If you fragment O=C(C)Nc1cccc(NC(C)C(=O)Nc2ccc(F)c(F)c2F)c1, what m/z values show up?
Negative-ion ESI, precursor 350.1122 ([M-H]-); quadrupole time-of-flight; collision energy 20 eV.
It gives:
dominant, 30-100%: 350.112 / 330.106 / 187.087 / 154.011
intermediate, 5-30%: 146.023 / 144.027
minor, 0-5%: 288.096 / 175.088
